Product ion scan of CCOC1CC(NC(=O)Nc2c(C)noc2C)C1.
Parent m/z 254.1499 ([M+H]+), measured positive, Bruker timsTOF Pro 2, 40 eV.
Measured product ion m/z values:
#Product m/z, Abund, Annotation
70.0656, 100.0, C4H8N+
72.0447, 88.9, C3H6NO+
96.0442, 30.6, C5H6NO+
86.0608, 16.4, C4H8NO+
71.0501, 9.3, C4H7O+
82.0666, 7.8, C5H8N+
113.0713, 7.7, C5H9N2O+
71.0586, 5.5, 
125.0713, 5.4, C6H9N2O+
68.0499, 4.8, C4H6N+
77.0374, 4.2, 
78.0329, 4.1, C5H4N+
99.0790, 3.8, C6H11O+
81.0694, 3.2, C6H9+
69.0344, 3.0, C4H5O+
84.0422, 2.9, 
